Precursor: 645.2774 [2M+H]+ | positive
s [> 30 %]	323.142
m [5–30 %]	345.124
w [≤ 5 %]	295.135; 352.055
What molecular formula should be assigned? C17H15FN6
Which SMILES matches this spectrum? Cc1ccc(NCc2cc(C#N)ccc2F)cc1-n1nnnc1C
MS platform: Bruker timsTOF Pro 2
Which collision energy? 20 eV
Collision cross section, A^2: 245.2
